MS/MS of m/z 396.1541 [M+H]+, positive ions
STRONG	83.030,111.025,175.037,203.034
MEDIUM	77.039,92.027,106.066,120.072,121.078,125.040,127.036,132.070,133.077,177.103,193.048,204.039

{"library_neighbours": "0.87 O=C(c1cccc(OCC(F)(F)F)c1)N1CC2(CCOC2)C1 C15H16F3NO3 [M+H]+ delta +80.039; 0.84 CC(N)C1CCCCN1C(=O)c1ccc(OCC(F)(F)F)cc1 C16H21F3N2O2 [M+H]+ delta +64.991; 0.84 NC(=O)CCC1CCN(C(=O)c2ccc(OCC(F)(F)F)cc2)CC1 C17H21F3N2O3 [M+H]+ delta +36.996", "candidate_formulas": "C11H27FN3O9P (-0.2 ppm), C19H20F3N3O3 (+2.9 ppm), C22H19F2N3O2 (+5.8 ppm), C16H21N5O7 (+6.9 ppm), C27H22ClN (+6.9 ppm); 126 CHNOPSFCl formulas within 10 ppm", "formula": "C19H20F3N3O3", "smiles": "O=C(NCc1cccc(N2CCOCC2)n1)c1cccc(OCC(F)(F)F)c1", "instrument": "Bruker timsTOF Pro 2", "collision_energy": "60 eV"}
